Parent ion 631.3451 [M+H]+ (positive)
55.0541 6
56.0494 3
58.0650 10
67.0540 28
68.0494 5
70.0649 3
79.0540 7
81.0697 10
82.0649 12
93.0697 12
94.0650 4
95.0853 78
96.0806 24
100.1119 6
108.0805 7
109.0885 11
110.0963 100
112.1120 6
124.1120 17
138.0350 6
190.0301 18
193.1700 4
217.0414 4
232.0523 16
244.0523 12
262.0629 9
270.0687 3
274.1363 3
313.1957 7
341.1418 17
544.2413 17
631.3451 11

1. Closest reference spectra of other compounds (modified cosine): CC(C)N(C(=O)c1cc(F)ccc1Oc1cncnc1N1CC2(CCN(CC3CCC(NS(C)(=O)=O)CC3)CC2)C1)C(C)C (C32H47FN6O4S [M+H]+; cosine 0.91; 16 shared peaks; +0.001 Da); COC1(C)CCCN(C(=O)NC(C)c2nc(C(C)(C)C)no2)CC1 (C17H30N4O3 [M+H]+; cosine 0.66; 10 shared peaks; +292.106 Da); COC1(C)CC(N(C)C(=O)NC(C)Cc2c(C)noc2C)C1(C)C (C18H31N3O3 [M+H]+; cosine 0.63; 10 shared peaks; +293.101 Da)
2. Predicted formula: C32H47FN6O4S
3. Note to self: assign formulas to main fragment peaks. 341.1418 C18H18FN4O2+; 110.0963 C7H12N+; 96.0806 C6H10N+; 95.0853 C7H11+; 67.0540 C5H7+
4. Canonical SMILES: c1(Oc2ccc(F)cc2C(=O)N(CC)C(C)C)cncnc1N1CC2(CCN(CC3CCC(NS(=O)(=O)CC)CC3)CC2)C1
5. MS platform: Orbitrap ID-X
6. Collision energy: stepped or merged NCE 20/45/60
